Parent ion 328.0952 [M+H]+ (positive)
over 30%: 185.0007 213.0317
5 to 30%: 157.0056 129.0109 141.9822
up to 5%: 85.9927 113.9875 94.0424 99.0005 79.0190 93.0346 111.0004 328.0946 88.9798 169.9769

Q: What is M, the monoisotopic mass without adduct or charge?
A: 327.0874
Q: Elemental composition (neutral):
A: C15H18ClNO5
Q: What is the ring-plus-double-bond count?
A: 7
Q: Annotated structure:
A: CCOc1c(Cl)cc(C(=O)N2CCCC2C(=O)O)cc1OC
Q: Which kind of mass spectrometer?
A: Bruker timsTOF Pro 2
Q: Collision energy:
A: stepped 20/40/60 eV
Q: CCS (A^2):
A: 175.7
